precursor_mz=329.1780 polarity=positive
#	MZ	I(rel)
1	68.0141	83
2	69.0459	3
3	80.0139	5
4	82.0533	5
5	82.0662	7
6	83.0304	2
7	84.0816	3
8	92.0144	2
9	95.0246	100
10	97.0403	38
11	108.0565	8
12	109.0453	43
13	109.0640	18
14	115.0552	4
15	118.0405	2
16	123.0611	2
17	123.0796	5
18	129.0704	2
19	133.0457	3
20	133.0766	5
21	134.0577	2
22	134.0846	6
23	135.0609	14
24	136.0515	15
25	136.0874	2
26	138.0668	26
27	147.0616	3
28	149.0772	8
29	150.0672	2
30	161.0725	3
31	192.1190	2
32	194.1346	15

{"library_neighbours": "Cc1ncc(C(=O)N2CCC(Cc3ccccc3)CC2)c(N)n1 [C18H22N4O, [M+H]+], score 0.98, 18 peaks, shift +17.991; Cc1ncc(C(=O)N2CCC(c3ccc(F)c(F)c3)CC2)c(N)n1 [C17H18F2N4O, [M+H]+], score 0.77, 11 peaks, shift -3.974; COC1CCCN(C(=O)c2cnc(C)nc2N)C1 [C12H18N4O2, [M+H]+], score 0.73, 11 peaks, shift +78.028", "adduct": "[M+H]+", "candidate_formulas": "C18H21FN4O (+2.4 ppm), C17H26ClFN2O (-3.2 ppm), C11H26FN4O4P (+9.6 ppm); 40 CHNOPSFCl formulas within 10 ppm", "formula": "C18H21FN4O", "groups": "amide, benzene ring, piperidine, pyrimidine, aryl fluoride", "name": "5-{4-[(3-fluorophenyl)methyl]piperidine-1-carbonyl}-2-methylpyrimidin-4-amine", "smiles": "Cc1ncc(C(=O)N2CCC(Cc3cccc(F)c3)CC2)c(N)n1", "instrument": "Bruker timsTOF Pro 2", "collision_energy": "60 eV", "ccs": "185.5"}
